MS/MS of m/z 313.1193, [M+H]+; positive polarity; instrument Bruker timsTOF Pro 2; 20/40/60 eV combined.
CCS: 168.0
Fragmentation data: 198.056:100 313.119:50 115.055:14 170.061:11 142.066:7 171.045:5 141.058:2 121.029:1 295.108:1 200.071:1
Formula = C17H16N2O4
Name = 1-[2-(pyridin-3-yloxy)benzoyl]pyrrolidine-3-carboxylic acid
Smiles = O=C(O)C1CCN(C(=O)c2ccccc2Oc2cccnc2)C1
